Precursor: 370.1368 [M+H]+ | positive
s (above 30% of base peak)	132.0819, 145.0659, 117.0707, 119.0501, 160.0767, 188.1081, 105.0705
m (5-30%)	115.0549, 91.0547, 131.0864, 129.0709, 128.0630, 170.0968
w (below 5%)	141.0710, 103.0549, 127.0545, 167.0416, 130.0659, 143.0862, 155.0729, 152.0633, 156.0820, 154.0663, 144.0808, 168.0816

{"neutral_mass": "369.1289", "formula": "C20H17F2N3O2", "precursor_ion": "C20H18F2N3O2+", "smiles": "Fc1ccc(-c2noc(CN3CCC4(C3)OCc3ccccc34)n2)cc1F", "instrument": "Bruker timsTOF Pro 2", "collision_energy": "60 eV", "ccs": "191.1"}
